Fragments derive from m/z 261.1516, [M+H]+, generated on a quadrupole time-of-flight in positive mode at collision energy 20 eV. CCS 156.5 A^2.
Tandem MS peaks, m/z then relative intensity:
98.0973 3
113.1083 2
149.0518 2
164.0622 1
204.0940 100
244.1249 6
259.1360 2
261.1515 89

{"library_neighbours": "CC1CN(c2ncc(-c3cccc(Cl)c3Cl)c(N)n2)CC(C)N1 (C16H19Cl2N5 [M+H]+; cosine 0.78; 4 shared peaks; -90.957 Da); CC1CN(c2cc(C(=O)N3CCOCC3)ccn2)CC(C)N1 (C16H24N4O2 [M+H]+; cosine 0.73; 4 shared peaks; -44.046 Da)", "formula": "C14H17FN4", "precursor_ion": "C14H18FN4+", "smiles": "CC1CN(c2ncnc3cccc(F)c23)CC(C)N1", "name": "4-[(3R,5S)-3,5-dimethylpiperazin-1-yl]-5-fluoroquinazoline"}
